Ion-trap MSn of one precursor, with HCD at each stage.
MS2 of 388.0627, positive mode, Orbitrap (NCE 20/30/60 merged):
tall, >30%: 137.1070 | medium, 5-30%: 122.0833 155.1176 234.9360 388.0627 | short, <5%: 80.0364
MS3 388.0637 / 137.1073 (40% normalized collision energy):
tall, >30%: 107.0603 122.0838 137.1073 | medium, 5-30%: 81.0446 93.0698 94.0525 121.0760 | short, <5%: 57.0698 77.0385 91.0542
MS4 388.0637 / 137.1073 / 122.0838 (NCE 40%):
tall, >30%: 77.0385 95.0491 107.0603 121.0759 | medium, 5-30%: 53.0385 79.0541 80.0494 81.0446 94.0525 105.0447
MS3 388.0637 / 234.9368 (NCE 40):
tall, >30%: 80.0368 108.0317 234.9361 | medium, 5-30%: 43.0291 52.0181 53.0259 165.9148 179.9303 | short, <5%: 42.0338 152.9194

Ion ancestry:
C13H19IN5O+, minus C5H6IN3O gives C8H13N2+, minus CH3 gives C7H10N2+
C13H19IN5O+, minus C8H15N3 gives C5H4IN2O+
Question: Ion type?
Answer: [M+H]+
Question: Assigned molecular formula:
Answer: C13H18IN5O
Question: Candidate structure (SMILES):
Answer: C(NC(=O)c1c(I)cnn1C)c1cc(C(C)(C)C)n[nH]1
